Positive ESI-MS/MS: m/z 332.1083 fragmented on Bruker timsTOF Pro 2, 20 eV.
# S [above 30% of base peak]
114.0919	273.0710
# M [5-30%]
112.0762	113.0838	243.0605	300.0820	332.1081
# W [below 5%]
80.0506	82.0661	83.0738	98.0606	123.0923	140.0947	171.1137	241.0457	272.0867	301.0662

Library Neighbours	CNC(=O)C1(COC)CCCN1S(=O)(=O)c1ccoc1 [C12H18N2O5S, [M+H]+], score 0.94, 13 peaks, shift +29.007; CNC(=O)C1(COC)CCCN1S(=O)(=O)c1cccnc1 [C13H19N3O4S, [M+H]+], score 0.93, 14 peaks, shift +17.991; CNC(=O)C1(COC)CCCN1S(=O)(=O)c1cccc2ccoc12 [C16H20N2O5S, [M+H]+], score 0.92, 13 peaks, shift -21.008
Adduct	[M+H]+
Candidate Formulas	C8H22ClN7OS2 (-1.7 ppm), C13H18FN3O4S (+2.5 ppm), C21H17NOS (-6.2 ppm); 67 CHNOPSFCl formulas within 10 ppm
Formula	C13H18FN3O4S
Fragments	300.0820 C12H15FN3O3S+; 273.0710 C11H14FN2O3S+; 243.0605 C10H12FN2O2S+; 114.0919 C6H12NO+; 113.0838 C6H11NO+; 112.0762 C6H10NO+; 83.0738 C5H9N+; 82.0661 C5H8N+
Smiles	CNC(=O)C1(COC)CCCN1S(=O)(=O)c1cncc(F)c1
Name	1-[(5-fluoropyridin-3-yl)sulfonyl]-2-(methoxymethyl)-N-methylpyrrolidine-2-carboxamide
